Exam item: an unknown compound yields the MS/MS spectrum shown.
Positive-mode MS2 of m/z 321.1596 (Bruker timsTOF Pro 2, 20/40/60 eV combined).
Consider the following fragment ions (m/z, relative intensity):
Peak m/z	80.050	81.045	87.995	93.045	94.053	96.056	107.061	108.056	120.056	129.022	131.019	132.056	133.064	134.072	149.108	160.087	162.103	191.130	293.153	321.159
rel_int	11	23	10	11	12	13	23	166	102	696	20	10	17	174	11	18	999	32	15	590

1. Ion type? [M+H]+
2. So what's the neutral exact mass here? 320.1516
3. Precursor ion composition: C15H22ClN6+
4. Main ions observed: 162.103 C9H12N3+; 134.072 C7H8N3+; 129.022 C5H6ClN2+
5. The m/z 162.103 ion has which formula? C9H12N3+
6. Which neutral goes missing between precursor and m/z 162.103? C6H10ClN3
7. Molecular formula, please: C15H21ClN6
8. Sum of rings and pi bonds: 8
9. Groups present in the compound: tertiary amine; aniline nitrogen; piperidine; pyrazole; aryl chloride
10. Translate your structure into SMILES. CN(Cc1c(Cl)cnn1C)C1CCCN(c2cccnn2)C1
